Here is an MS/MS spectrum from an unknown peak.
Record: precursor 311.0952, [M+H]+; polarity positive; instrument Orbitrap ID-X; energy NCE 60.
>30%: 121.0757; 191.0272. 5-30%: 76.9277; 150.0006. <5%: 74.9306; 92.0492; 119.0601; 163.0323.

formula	C16H14N4OS
groups	amide; benzene ring; thiazole
smiles	Cc1nc2cc(NC(=O)c3cc4c(nn3)CCC4)ccc2s1
